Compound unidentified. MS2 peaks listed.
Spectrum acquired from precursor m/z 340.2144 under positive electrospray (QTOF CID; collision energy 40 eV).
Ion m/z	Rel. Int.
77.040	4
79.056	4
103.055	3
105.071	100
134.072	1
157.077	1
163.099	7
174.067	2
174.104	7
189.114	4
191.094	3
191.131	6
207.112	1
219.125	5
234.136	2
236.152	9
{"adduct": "[M+H]+", "formula": "C19H25N5O", "groups": "amide; secondary amine; aniline nitrogen; benzene ring; pyrrolidine; pyrimidine", "smiles": "Cc1ccc(CNC2CCN(c3nc(C(N)=O)nc(C)c3C)C2)cc1"}
